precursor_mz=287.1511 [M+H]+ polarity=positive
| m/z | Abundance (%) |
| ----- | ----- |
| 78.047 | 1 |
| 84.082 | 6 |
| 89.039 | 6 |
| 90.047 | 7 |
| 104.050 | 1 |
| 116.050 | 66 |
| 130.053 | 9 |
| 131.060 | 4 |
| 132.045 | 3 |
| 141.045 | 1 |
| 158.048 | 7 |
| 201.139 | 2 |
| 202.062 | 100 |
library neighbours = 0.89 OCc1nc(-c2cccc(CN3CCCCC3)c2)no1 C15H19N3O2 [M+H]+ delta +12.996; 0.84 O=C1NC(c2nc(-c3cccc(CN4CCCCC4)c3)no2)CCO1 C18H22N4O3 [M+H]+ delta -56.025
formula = C15H18N4O2
smiles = NC(=O)c1nc(-c2cccc(CN3CCCCC3)c2)no1
instrument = Bruker timsTOF Pro 2
collision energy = 40 eV
ccs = 174.7
